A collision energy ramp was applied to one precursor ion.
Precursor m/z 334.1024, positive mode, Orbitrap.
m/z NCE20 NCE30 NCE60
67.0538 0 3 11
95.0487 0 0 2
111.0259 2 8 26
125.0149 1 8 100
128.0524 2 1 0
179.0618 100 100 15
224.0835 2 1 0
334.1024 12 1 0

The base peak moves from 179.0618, C11H12Cl+, at the lowest energy to 125.0149, C7H6Cl+, at the highest.
Give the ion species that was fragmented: [M+H]+. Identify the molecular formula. C18H20ClNOS. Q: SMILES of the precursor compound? O=C(NCCc1ccsc1)C1(c2ccc(Cl)cc2)CCCC1.
